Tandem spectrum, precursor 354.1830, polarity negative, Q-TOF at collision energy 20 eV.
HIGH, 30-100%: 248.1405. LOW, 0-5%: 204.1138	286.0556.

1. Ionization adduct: [M-H]-
2. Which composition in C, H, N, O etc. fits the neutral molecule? C20H25N3O3
3. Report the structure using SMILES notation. c1(C(=O)N2Cc3ccccc3OC(C)(C)C2)n[nH]c2c1CC(C)OC2C
